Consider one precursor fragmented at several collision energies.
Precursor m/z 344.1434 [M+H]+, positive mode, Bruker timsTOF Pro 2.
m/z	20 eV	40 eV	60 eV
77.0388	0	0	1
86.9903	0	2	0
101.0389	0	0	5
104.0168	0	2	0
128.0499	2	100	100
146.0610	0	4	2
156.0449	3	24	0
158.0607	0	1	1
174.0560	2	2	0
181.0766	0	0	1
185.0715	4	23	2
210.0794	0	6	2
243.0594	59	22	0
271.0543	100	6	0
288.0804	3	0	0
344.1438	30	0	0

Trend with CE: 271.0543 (C14H11N2O2S+) dominant early, 128.0499 (C9H6N+) dominant late.
FRAGMENTS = 271.0543 C14H11N2O2S+, 243.0594 C13H11N2OS+, 185.0715 C11H9N2O+, 156.0449 C10H6NO+, 128.0499 C9H6N+
FORMULA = C18H21N3O2S
NAME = N-tert-butyl-3-(isoquinoline-1-carbonyl)-1,3-thiazolidine-4-carboxamide
SMILES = CC(C)(C)NC(=O)C1CSCN1C(=O)c1nccc2ccccc12
